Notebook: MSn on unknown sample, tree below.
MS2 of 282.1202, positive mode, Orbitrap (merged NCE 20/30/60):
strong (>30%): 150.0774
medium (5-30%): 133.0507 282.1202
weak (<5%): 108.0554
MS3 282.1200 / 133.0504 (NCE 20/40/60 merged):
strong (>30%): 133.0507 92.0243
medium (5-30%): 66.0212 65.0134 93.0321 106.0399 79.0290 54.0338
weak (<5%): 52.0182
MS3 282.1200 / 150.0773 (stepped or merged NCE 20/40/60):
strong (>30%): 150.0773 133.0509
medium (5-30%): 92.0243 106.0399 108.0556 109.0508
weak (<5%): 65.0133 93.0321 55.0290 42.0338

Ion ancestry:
C11H16N5O4+, minus C5H11NO4 gives C6H5N4+
C11H16N5O4+, minus C5H8O4 gives C6H8N5+
adduct	[M+H]+
formula	C11H15N5O4
smiles	c12ncn(C3OC(CO)C(O)C3O)c1nc(C)nc2N
name	2-Methyladenosine
